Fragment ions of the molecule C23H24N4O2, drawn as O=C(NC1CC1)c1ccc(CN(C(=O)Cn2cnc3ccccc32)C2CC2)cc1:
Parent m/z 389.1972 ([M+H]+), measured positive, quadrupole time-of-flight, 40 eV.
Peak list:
118.0427 (6%) 119.0867 (2%) 129.0708 (7%) 131.0498 (11%) 131.0614 (31%) 145.0296 (2%) 145.0896 (46%) 157.0659 (2%) 158.0976 (5%) 159.0555 (4%) 172.0766 (8%) 173.0846 (16%) 186.0925 (3%) 214.0878 (9%) 219.0927 (2%) 221.1078 (2%) 304.1452 (21%) 332.1401 (100%) 371.1880 (5%) 389.1975 (7%)
Ion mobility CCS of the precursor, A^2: 188.8
